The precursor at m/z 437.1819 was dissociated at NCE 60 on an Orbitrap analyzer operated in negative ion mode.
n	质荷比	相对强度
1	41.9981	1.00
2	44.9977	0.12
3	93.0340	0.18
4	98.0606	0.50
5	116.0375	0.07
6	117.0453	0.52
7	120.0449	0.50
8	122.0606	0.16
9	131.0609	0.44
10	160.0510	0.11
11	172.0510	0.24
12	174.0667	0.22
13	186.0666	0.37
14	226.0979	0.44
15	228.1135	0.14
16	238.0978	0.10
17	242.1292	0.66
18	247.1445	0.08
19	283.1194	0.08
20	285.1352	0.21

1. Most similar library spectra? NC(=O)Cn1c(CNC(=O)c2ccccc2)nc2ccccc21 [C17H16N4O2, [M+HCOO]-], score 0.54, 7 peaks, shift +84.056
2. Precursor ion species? [M+HCOO]-
3. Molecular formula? C22H24N4O3
4. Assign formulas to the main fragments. 117.0453 C7H5N2-, 98.0606 C5H8NO-, 41.9981 CNO-
5. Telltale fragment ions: 41.9981 = cyanate
6. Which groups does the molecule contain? amide; methoxy; benzene ring; piperidine; pyrazole
7. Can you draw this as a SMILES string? COc1ccccc1CNC(=O)C1CCCN(C(=O)c2ccc3[nH]ncc3c2)C1
